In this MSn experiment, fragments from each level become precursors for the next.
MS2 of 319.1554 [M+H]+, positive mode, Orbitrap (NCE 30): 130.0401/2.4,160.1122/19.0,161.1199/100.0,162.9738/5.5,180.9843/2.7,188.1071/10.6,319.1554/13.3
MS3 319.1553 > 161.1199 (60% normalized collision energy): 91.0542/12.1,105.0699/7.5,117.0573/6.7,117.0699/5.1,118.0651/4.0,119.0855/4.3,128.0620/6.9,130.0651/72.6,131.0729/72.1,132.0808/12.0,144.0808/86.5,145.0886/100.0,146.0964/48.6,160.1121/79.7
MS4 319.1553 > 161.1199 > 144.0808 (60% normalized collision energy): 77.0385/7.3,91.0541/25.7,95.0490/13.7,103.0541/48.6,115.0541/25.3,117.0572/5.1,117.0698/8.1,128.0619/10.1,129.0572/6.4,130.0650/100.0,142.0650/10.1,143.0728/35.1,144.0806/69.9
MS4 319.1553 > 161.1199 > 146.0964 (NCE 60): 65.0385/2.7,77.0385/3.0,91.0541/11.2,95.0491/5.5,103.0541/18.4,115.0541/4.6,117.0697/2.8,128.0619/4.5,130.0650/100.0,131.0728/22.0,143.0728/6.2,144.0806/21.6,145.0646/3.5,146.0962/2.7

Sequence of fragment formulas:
C19H19N4O+ -(C8H4N3O)-> C11H15N+ -(CH5)-> C10H10N+
C19H19N4O+ -(C8H4N3O)-> C11H15N+ -(CH3)-> C10H12N+
1. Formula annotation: C19H18N4O
2. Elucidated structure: Cc1cc(C)c2c(c1)CCCN2C(=O)c1nnc2ccccc2n1
